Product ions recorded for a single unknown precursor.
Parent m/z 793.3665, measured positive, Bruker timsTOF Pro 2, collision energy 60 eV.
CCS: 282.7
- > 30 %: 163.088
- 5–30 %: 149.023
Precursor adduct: [2M+H]+. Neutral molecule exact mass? 396.1798. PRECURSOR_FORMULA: C42H49N8O8+. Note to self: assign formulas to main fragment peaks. 163.088 C9H11N2O+; 149.023 C8H5O3+. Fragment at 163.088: C9H11N2O+. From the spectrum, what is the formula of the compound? C21H24N4O4. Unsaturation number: 12. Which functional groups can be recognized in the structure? amide, benzene ring, piperazine, pyrazole. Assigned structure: CC1CCn2ncc(C(=O)N3CCN(C(=O)c4ccc5c(c4)OCO5)CC3)c2C1. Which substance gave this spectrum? 1-(1,3-dioxaindane-5-carbonyl)-4-{5-methyl-4H,5H,6H,7H-pyrazolo[1,5-a]pyridine-3-carbonyl}piperazine.
